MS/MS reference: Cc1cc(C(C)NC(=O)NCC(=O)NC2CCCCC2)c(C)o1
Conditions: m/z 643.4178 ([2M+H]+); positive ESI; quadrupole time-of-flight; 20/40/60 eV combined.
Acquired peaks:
mass: 100.1124 123.0814 157.1344 183.1140 200.1406 322.2126
Height: 4 100 69 8 42 40
assignment: [C6H14N+] [C8H11O+] [C8H17N2O+] [C9H15N2O2+] [C9H18N3O2+] [C17H28N3O3+]
CCS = 259.3
